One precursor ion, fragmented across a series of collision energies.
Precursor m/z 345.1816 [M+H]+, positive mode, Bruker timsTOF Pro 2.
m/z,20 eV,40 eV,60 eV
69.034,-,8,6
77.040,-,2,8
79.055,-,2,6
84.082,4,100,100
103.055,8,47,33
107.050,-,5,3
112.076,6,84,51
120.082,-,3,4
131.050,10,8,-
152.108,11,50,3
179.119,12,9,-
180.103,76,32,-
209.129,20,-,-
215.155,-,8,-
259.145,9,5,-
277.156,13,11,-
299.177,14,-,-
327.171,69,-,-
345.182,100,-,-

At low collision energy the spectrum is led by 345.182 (C19H25N2O4+); at high energy, 84.082 (C5H10N+) takes over.
1. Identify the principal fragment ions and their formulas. 327.171 C19H23N2O3+, 299.177 C18H23N2O2+, 277.156 C15H21N2O3+, 209.129 C11H17N2O2+, 180.103 C10H14NO2+, 179.119 C10H15N2O+, 152.108 C9H14NO+, 112.076 C6H10NO+
2. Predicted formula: C19H24N2O4
3. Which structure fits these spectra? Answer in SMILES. O=C(NCC(C(=O)O)c1ccccc1)C1CCCN(C(=O)C2CC2)C1
